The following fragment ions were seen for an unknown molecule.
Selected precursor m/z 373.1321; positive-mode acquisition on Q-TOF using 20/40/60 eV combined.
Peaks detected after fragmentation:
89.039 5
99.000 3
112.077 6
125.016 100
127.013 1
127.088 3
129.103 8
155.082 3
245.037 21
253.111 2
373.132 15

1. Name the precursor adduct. [M+H]+
2. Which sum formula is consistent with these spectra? C20H21ClN2O3
3. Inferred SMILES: NC(=O)C1CCN(C(=O)c2ccccc2OCc2ccccc2Cl)CC1
